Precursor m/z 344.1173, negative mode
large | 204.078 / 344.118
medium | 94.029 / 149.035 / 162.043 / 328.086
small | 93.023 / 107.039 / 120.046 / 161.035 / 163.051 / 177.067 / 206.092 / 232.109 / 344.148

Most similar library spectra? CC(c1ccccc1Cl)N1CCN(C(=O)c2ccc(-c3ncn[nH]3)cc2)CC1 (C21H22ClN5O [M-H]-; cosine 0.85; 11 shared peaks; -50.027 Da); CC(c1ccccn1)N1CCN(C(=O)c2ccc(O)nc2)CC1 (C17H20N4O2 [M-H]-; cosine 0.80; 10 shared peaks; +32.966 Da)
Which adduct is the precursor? [M-H]-
Monoisotopic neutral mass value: 345.1244
Which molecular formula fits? C18H20ClN3O2
Which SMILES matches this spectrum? CC(c1ccc(Cl)cc1)N1CCN(C(=O)c2cc[nH]c(=O)c2)CC1
MS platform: Bruker timsTOF Pro 2
Which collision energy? 40 eV
CCS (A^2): 196.7
